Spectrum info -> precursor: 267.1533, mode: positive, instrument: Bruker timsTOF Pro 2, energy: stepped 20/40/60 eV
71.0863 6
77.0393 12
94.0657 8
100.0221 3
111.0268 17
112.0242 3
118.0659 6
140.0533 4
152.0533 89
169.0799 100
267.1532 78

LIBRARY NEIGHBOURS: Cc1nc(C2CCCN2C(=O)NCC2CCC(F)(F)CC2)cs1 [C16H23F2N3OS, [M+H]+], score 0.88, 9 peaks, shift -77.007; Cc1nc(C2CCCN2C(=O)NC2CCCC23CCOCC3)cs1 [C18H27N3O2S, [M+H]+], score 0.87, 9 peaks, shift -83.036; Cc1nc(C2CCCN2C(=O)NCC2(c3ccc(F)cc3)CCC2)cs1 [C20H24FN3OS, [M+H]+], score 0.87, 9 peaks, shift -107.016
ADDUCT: [M+H]+
FORMULA: C14H22N2OS
PRECURSOR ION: C14H23N2OS+
SMILES: CCC(CC)C(=O)N1CCCC1c1csc(C)n1
